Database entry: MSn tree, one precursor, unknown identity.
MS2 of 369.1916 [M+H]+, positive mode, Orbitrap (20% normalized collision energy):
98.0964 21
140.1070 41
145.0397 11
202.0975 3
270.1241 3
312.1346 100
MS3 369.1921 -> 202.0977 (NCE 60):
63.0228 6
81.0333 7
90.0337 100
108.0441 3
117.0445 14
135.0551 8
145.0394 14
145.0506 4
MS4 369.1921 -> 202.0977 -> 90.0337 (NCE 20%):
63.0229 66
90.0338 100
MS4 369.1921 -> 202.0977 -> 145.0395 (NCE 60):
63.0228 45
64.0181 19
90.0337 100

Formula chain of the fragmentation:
C20H25N4O3+ -(C9H13NO2)-> C11H12N3O+ -(C5H8N2O)-> C6H4N+
C20H25N4O3+ -(C9H13NO2)-> C11H12N3O+ -(C3H7N)-> C8H5N2O+
What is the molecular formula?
C20H24N4O3
Structure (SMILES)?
CC(=O)NC(c1nc(-c2ccc(C(=O)NC3CC3)cc2)no1)C1CCCC1
